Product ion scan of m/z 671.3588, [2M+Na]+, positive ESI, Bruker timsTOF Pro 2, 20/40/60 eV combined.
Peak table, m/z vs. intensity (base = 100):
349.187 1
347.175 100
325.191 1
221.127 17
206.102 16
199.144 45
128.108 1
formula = C17H25FN2O3
fragments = 221.127 C10H18N2NaO2+, 199.144 C10H19N2O2+
rdbe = 6
smiles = COC1CC(CN(C)C(=O)COc2cc(C)ccc2F)N(C)C1
name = 2-(2-fluoro-5-methylphenoxy)-N-{[(2S,4S)-4-methoxy-1-methylpyrrolidin-2-yl]methyl}-N-methylacetamide
